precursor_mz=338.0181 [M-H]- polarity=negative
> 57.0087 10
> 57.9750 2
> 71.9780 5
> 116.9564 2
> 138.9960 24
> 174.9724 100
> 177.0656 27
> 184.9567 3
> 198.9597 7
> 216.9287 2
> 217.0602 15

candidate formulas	C11H6FN5O7 (+0.7 ppm), C15H15ClNO2PS (+1.2 ppm), C14H14ClN3OS2 (-3.9 ppm), C10H11ClFN3O7 (-4.7 ppm), C13H6N7O3P (-4.7 ppm); 55 CHNOPSFCl formulas within 5 ppm
formula	C14H14ClN3OS2
fragments	174.9724 C5H4ClN2OS-; 71.9780 CN2S-; 57.0087 CHN2O-
instrument	Orbitrap ID-X
collision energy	30% (normalized)
